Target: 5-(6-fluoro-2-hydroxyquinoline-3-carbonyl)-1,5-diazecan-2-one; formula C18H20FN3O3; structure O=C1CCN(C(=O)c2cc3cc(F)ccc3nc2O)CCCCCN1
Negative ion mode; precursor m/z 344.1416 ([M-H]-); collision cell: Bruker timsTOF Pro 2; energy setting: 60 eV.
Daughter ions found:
# Abundant
134.041 [C8H5FN-], 162.037 [C9H5FNO-]
# Less abundant
114.035 [C8H4N-]
# Low abundance
133.034 [C8H4FN-], 142.030 [C9H4NO-], 187.032
Collision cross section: 178.5
